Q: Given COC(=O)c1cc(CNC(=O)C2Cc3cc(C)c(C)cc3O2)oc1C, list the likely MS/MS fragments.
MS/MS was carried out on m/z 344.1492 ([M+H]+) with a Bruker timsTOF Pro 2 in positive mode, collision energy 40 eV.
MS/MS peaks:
94.042 (12), 110.061 (12), 119.087 (13), 121.030 (100), 123.056 (13), 124.076 (16), 130.084 (12), 138.056 (10), 141.072 (11), 147.081 (16), 153.056 (90), 189.102 (28), 228.100 (20), 241.122 (17)
